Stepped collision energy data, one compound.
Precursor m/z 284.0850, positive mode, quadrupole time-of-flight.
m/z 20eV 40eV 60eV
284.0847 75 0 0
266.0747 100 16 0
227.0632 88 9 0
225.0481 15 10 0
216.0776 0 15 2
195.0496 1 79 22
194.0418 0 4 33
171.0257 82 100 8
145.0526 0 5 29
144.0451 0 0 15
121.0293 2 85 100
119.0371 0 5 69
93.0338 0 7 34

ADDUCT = [M+H]+
FRAGMENTS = 266.0747 C12H10F2N3O2+; 227.0632 C10H9F2N2O2+; 225.0481 C10H7F2N2O2+; 93.0338 C6H5O+
FORMULA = C12H11F2N3O3
SMILES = CNC(=O)Cc1noc(-c2ccc(OC(F)F)cc2)n1
